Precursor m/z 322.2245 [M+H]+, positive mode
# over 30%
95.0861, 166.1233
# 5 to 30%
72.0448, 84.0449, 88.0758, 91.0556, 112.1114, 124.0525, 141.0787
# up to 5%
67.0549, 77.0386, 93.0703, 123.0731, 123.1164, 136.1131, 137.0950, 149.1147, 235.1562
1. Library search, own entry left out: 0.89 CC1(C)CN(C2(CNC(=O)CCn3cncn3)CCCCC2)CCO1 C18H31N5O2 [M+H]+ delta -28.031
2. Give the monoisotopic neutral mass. 321.2165
3. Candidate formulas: C13H28FN5O3 (-1.2 ppm), C16H27N5O2 (+2.3 ppm), C14H32N3O3P (-2.8 ppm), C16H35NOS2 (+3.8 ppm), C13H31N5O2S (-8.2 ppm); 10 CHNOPSFCl formulas within 10 ppm
4. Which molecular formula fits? C16H27N5O2
5. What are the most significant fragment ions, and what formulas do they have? 166.1233 C10H16NO+, 112.1114 C7H14N+, 95.0861 C7H11+, 88.0758 C4H10NO+, 72.0448 C3H6NO+
6. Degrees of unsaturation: 6
7. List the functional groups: amide; tertiary amine; morpholine
8. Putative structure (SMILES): C1CCCC(CNC(=O)CCn2cncn2)(N2CCOCC2)C1
9. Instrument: Bruker timsTOF Pro 2
10. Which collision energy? 40 eV
11. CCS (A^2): 170.4
